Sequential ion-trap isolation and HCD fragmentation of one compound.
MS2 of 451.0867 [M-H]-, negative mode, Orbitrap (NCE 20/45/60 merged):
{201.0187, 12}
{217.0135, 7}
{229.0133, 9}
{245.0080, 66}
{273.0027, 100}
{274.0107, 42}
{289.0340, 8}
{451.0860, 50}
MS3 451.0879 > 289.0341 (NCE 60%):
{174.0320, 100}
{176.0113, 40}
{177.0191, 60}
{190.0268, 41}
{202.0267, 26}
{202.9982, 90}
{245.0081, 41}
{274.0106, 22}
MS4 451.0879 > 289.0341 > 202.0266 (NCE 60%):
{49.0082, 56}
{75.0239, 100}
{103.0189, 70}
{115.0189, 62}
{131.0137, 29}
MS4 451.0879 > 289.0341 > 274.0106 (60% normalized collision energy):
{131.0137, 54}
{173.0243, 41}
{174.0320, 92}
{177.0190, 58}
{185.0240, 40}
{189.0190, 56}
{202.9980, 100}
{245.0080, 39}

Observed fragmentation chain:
C20H19O12- -(C6H10O5)-> C14H9O7- -(CH3)-> C13H6O7-
{"formula": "C20H20O12", "smiles": "O(C)c1c(OC2OC(CO)C(O)C(O)C2O)cc(O)c2c(=O)c3c(O)ccc(O)c3oc12"}
